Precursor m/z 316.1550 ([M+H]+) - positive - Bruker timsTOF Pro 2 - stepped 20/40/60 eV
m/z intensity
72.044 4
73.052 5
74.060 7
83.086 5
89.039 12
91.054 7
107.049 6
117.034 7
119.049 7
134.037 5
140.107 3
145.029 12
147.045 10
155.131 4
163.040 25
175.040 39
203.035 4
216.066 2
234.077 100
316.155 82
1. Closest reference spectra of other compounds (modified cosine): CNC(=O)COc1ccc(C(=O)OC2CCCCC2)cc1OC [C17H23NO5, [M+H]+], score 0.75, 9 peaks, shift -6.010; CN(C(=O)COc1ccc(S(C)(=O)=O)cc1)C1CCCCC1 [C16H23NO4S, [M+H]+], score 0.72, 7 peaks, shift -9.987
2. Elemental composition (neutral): C18H21NO4
3. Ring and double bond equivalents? 9
4. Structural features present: amide; benzene ring
5. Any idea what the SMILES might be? CN(C(=O)COc1ccc2ccc(=O)oc2c1)C1CCCCC1
